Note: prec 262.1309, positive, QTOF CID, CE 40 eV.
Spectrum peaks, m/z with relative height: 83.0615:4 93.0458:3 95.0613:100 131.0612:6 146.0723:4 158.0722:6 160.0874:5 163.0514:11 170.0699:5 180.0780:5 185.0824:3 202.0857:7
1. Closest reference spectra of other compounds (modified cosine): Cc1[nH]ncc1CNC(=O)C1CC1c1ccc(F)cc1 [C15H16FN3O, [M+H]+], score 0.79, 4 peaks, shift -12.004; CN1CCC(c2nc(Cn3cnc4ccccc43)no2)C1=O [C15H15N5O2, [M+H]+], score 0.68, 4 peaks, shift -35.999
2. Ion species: [M+H]+
3. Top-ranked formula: C12H15N5O2
4. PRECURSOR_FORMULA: C12H16N5O2+
5. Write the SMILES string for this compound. C(Nc1cnc(OC)c(C(N)=O)c1)c1ccnn1C
6. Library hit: 2-methoxy-5-{[(1-methyl-1H-pyrazol-5-yl)methyl]amino}pyridine-3-carboxamide
